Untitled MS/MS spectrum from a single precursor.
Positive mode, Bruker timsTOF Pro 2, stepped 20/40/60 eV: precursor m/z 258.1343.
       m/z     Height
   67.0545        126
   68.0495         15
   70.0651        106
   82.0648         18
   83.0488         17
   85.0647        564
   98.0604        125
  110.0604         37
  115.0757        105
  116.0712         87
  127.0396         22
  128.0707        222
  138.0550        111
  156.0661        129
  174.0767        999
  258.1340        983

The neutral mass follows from [M+H]+ as 258.1343 - 1.0073 = 257.1270 Da.
Within 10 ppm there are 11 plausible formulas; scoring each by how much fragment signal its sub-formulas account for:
C13H15N5O -2.5 ppm, 36%
C12H19NO5 +2.7 ppm, 95%
C10H21F2NO2S +3.6 ppm, 74%
C10H16FN5O2 -6.9 ppm, 56%
C11H20N3O2P -8.9 ppm, 52%
Fragment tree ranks C12H19NO5 first (+2.7 ppm, RDBE 4).
Candidate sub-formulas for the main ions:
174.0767 C7H12NO4+, loss of C5H8O
156.0661 C7H10NO3+, loss of C5H10O2
138.0550 C7H8NO2+, loss of C5H12O3
128.0707 C6H10NO2+, loss of C6H10O3
115.0757 C6H11O2+, loss of C6H9NO3
98.0604 C5H8NO+, loss of C7H12O4
85.0647 C5H9O+, loss of C7H11NO4
70.0651 C4H8N+, loss of C8H12O5; pyrrolinium (proline/pyrrolidine immonium)
67.0545 C5H7+, loss of C7H13NO5
Substructure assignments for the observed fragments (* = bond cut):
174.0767 *OCC(=O)N1CCC(C(=O)O)C1
156.0661 *CC(=O)N1CCC(C(=O)O)C1
138.0550 *CC(=O)N1CCC(C(*)=O)C1
128.0707 *OCC(=O)N1CCC(*)C1
Taken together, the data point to O=C(O)C1CCN(C(=O)COCC2CCCO2)C1 (C12H19NO5).
